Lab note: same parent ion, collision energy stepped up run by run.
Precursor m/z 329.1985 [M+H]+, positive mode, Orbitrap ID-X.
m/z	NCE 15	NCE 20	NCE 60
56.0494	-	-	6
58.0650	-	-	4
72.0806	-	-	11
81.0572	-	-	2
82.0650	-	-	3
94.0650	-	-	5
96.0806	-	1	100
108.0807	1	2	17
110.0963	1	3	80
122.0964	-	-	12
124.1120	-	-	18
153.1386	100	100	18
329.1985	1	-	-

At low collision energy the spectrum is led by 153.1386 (C9H17N2+); at high energy, 96.0806 (C6H10N+) takes over.
Fragments: 153.1386 C9H17N2+; 124.1120 C8H14N+; 122.0964 C8H12N+; 110.0963 C7H12N+; 108.0807 C7H10N+; 96.0806 C6H10N+; 72.0806 C4H10N+
Formula: C18H24N4O2
Name: 2-{1-[3-(4-methoxyphenyl)-1,2,4-oxadiazol-5-yl]ethyl}-2,7-diazaspiro[4.4]nonane
Smiles: COc1ccc(-c2noc(C(C)N3CCC4(CCNC4)C3)n2)cc1
